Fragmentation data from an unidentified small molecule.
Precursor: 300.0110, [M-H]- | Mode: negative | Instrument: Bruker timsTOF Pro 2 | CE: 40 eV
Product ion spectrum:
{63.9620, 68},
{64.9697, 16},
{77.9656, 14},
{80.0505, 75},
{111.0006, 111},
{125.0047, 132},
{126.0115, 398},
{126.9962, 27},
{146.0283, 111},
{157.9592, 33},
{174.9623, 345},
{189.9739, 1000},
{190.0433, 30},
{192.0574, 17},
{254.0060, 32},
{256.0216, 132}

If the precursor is [M-H]-, then M = 300.0110 + 1.0073 = 301.0183 Da.
Considering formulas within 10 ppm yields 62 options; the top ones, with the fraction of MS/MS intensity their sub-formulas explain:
C7H9F2N3O6S +0.9 ppm, 100%
C12H12ClNO4S +2.4 ppm, 100%
C11H12NO5PS +3.0 ppm, 100%
C9H9FN5O2PS -5.3 ppm, 100%
Candidates C12H12ClNO4S and C7H9F2N3O6S share identical fragment coverage; final call C12H12ClNO4S (+2.4 ppm, RDBE 7).
Fragment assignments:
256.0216 C11H11ClNO2S-, loss of carbon dioxide (CO2)
254.0060 C11H9ClNO2S-, loss of formic acid (or H2O + CO) (CH2O2)
189.9739 C6H5ClNO2S-, loss of C6H6O2
174.9623 C6H4ClO2S-, loss of C6H7NO2
157.9592 C6H3ClOS-, loss of C6H8NO3
146.0283 C5H8NO2S-, loss of C7H3ClO2
111.0006 C6H4Cl-, loss of C6H7NO4S
80.0505 C5H6N-, loss of C7H5ClO4S
63.9620 O2S-, loss of C12H11ClNO2
Fragment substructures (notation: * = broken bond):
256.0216 *c1ccc(Cl)cc1S(=O)(=O)NC1C=CCC1
254.0060 *c1ccc(Cl)cc1S(=O)(=O)NC1C=CCC1
189.9739 *NS(=O)(=O)c1cc(Cl)ccc1*
174.9623 *c1ccc(Cl)cc1S(*)(=O)=O
Compound: 4-chloro-2-[(cyclopent-2-en-1-yl)sulfamoyl]benzoic acid. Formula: C12H12ClNO4S. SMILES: O=C(O)c1ccc(Cl)cc1S(=O)(=O)NC1C=CCC1.
